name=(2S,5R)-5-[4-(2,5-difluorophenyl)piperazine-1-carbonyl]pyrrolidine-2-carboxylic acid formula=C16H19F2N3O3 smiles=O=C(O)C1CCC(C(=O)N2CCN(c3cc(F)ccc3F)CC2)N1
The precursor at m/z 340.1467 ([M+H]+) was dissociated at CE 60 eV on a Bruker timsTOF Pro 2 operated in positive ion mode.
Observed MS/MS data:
peak_mz = 199.105, 197.090, 156.063, 154.047, 140.032, 136.057, 135.049, 127.036, 114.056, 109.045, 96.045, 68.050
height = 87, 25, 999, 35, 33, 88, 61, 30, 315, 156, 41, 165
assignment = C10H13F2N2+, C10H11F2N2+, C8H8F2N+, C8H6F2N+, C7H4F2N+, -, -, C7H5F2+, C5H8NO2+, C7H6F+, C5H6NO+, C4H6N+
CCS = 180.4
